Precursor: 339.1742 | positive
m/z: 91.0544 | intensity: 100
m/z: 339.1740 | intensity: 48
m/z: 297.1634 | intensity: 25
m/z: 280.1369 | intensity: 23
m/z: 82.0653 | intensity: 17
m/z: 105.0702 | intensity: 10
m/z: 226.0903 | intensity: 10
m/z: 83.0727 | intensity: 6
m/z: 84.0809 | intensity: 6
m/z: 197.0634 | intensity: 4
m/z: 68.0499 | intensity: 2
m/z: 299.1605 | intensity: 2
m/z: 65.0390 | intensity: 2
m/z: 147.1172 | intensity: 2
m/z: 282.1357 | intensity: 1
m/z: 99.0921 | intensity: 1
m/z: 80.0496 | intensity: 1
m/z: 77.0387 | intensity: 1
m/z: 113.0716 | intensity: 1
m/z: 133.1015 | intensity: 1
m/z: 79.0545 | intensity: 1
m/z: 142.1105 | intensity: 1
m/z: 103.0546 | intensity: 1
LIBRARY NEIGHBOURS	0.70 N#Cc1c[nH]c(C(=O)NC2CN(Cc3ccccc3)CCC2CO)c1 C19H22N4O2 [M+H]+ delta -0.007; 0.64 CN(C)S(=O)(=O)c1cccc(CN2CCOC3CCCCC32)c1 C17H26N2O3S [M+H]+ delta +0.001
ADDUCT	[M+H]+
FORMULA	C17H26N2O3S
FRAGMENTS	297.1634 C15H25N2O2S+; 280.1369 C15H22NO2S+; 82.0653 C5H8N+
DIAGNOSTIC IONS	84.0809 = tetrahydropyridinium (piperidine type)
SMILES	CC(=O)NC1CCN(S(=O)(=O)c2ccccc2C(C)(C)C)CC1
INSTRUMENT	Bruker timsTOF Pro 2
COLLISION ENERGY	20/40/60 eV combined
CCS	176.3
